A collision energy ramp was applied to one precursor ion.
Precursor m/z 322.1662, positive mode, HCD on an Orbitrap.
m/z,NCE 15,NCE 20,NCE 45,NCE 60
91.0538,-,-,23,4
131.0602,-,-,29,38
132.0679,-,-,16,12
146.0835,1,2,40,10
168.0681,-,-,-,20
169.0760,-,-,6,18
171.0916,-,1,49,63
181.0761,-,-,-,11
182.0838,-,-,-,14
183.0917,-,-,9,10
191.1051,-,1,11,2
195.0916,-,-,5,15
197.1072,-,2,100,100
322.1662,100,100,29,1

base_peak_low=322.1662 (C18H20N5O+); base_peak_high=197.1072 (C13H13N2+)
Adduct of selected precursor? [M+H]+. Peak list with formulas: 197.1072 C13H13N2+; 195.0916 C13H11N2+; 191.1051 C10H13N3O+; 183.0917 C12H11N2+; 182.0838 C12H10N2+; 181.0761 C12H9N2+; 171.0916 C11H11N2+; 169.0760 C11H9N2+. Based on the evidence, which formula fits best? C18H19N5O. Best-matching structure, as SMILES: COc1cc(N2CCC(c3ccc4cccnc4n3)CC2)ncn1.
